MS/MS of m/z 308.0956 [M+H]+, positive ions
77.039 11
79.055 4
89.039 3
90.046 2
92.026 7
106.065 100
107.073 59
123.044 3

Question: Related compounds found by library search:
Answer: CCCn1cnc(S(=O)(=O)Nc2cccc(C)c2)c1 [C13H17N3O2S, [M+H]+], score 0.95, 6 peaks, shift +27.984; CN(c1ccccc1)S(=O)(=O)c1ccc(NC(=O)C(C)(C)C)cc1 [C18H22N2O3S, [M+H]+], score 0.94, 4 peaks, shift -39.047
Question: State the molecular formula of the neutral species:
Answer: C15H17NO4S
Question: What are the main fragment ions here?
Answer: 123.044 C7H7O2+; 107.073 C7H9N+; 106.065 C7H8N+; 92.026 C6H4O+; 89.039 C7H5+; 79.055 C6H7+; 77.039 C6H5+
Question: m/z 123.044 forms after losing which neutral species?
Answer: C8H11NO2S
Question: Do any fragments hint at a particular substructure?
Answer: 77.039 = phenyl
Question: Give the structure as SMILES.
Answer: COc1ccc(OC)c(S(=O)(=O)Nc2ccccc2C)c1
Question: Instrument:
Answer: Bruker timsTOF Pro 2
Question: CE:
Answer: 60 eV
Question: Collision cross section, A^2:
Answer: 165.1
